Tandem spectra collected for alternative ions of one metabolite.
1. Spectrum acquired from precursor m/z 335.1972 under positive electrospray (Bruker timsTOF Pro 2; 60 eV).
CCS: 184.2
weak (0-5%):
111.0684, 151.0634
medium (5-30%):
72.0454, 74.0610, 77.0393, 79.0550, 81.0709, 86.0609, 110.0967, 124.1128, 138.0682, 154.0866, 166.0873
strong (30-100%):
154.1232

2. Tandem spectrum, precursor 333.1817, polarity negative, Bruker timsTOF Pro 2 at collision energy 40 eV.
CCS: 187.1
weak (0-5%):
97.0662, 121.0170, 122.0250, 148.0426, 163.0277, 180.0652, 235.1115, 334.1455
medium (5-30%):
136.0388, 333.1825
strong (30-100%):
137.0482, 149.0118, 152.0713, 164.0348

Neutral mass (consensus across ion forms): 334.1899 from 335.1972 as [M+H]+; 334.1890 from 333.1817 as [M-H]-
Formula: C18H26N2O4
Fragments: from the [M+H]+ precursor, 154.1232 C9H16NO+; 86.0609 C4H8NO+; 81.0709 C6H9+; 79.0550 C6H7+; 72.0454 C3H6NO+
Smiles: C1CN(CC(=O)Nc2cc(OC)cc(OC)c2)C2CCCCC2O1
